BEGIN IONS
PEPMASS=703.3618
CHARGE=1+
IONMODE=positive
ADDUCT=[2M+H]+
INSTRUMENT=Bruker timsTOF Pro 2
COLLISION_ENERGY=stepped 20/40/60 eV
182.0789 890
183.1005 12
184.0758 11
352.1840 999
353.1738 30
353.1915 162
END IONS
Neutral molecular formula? C18H23F2N3O2
Annotation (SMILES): CC(=O)NC1CCCN(C(=O)CN2CCCc3cc(F)c(F)cc32)C1
What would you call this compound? N-{1-[2-(6,7-difluoro-1,2,3,4-tetrahydroquinolin-1-yl)acetyl]piperidin-3-yl}acetamide
